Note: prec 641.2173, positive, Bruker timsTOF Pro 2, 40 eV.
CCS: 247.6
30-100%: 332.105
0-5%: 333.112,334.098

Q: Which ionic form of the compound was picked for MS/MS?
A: [2M+Na]+
Q: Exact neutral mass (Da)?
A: 309.1147
Q: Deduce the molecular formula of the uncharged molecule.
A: C14H19N3O3S
Q: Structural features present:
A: alcohol; sulfonamide; benzene ring; pyrazole
Q: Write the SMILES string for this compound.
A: CCn1cc(S(=O)(=O)NC(CO)Cc2ccccc2)cn1
